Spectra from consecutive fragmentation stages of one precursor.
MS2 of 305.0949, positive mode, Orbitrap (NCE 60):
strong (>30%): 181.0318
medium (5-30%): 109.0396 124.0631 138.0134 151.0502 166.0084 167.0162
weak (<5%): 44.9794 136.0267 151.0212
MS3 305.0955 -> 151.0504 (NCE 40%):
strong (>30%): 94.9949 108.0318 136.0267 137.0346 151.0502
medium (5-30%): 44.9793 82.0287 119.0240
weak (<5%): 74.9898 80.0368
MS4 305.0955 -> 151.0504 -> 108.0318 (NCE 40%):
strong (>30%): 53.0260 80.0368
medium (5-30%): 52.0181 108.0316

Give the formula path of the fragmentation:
C15H17N2O3S+ -(C8H10OS)-> C7H7N2O2+ -(C2H3O)-> C5H4N2O+
1. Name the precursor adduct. [M+H]+
2. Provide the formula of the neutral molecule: C15H16N2O3S
3. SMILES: c1cc(OC)ncc1NC(=O)c1ccc(SC)cc1OC
